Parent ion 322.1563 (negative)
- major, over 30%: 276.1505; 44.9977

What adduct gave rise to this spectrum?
[M+HCOO]-
Monoisotopic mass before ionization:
277.1579
Possible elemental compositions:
C18H19N3 (+0.7 ppm), C10H20F5N3 (+1.3 ppm), C8H17F2N9 (+2.2 ppm), C10H23N5O2S (+3.1 ppm); 5 CHNOPSFCl formulas within 5 ppm
Give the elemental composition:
C18H19N3
Functional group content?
aniline nitrogen; benzene ring; imidazole
Structure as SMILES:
Cc1nc(-c2cccc(NCc3ccccc3)c2)[nH]c1C
Instrument:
Orbitrap ID-X
Collision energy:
NCE 15
